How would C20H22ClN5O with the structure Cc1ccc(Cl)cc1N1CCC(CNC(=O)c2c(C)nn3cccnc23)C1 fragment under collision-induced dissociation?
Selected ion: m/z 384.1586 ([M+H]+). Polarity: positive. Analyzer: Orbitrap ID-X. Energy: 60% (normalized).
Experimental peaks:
Peak m/z  norm. int.
105.0447  22
132.0557  15
160.0505  100
178.0612  96
